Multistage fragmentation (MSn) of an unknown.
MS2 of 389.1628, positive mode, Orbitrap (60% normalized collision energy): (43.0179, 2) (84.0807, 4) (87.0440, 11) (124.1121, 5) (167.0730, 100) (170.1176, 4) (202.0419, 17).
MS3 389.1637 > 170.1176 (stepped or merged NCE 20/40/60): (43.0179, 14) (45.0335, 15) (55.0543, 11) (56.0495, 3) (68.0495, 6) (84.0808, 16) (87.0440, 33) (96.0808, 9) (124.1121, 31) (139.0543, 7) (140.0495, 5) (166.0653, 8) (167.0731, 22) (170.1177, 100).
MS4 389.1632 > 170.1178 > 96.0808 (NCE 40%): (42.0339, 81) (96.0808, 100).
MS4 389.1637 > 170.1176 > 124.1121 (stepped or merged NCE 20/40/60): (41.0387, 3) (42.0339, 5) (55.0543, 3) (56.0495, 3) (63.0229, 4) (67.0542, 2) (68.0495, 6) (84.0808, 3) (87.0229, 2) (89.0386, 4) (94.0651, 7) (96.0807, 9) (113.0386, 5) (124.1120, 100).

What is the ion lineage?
C21H26ClN2O3+ -(C12H10ClNO)-> C9H16NO2+ -(C3H6O2)-> C6H10N+
C21H26ClN2O3+ -(C12H10ClNO)-> C9H16NO2+ -(CH2O2)-> C8H14N+
{"adduct": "[M+H]+", "formula": "C21H25ClN2O3", "name": "Bepotastine", "smiles": "C1CN(CCCC(=O)O)CCC1OC(c1ccc(Cl)cc1)c1ccccn1"}
